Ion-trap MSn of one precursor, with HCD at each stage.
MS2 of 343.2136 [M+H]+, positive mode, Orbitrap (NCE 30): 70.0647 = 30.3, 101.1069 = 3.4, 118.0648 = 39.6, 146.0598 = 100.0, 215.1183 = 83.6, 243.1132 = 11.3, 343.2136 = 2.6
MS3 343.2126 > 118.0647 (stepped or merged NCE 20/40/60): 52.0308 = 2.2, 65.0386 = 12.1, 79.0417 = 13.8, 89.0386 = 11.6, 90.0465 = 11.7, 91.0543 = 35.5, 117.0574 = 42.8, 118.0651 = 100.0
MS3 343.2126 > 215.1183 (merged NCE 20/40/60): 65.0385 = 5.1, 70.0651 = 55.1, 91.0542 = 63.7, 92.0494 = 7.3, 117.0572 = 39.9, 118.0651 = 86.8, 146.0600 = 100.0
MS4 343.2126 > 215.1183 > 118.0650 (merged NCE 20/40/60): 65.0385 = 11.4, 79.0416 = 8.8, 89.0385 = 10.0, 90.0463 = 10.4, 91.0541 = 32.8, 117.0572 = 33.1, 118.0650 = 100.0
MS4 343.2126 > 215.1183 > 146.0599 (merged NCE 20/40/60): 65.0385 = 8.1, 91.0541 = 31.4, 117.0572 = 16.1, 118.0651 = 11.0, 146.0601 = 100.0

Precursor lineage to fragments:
C19H27N4O2+ -(C11H19N3O2)-> C8H8N+
C19H27N4O2+ -(C6H12N2O)-> C13H15N2O+ -(C5H7NO)-> C8H8N+
C19H27N4O2+ -(C6H12N2O)-> C13H15N2O+ -(C4H7N)-> C9H8NO+
Formula: C19H26N4O2
Smiles: CN1CCN(C(=O)C2CCCN2C(=O)C2CC2c2ccncc2)CC1
